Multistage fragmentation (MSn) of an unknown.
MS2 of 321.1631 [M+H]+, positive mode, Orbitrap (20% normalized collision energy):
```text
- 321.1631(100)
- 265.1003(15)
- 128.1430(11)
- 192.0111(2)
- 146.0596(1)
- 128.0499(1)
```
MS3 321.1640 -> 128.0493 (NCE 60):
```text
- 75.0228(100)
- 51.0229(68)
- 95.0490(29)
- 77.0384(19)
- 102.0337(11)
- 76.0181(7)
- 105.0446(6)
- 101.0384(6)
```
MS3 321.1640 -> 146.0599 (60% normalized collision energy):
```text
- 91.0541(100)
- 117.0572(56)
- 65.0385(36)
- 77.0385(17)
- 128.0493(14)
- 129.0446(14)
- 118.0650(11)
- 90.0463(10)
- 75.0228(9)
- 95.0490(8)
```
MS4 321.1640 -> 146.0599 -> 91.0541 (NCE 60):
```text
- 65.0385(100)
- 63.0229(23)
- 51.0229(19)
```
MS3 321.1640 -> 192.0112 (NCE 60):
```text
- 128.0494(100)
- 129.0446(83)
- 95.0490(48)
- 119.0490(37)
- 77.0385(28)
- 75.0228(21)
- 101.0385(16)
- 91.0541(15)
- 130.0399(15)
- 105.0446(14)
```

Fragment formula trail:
C17H25N2O2S+ -(C8H19NO2S)-> C9H6N+
C17H25N2O2S+ -(C8H19N)-> C9H6NO2S+
Formula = C17H24N2O2S
Smiles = CCCCN(CCCC)S(=O)(=O)c1cccc2cccnc12
Name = N,N-dibutyl-8-quinolinesulfonamide
